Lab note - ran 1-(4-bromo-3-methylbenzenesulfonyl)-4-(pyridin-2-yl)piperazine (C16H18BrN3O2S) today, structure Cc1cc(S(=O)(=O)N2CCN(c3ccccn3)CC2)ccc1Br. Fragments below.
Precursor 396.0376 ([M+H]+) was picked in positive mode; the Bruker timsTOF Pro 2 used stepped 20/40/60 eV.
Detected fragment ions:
78.034  13 [C5H4N+]; 79.042  3 [C5H5N+]; 80.050  3 [C5H6N+]; 94.053  4 [C5H6N2+]; 95.061  100 [C5H7N2+]; 107.061  14 [C6H7N2+]; 119.061  6 [C7H7N2+]; 121.077  11 [C7H9N2+]; 133.077  6 [C8H9N2+]; 396.038  49 [C16H19BrN3O2S+]
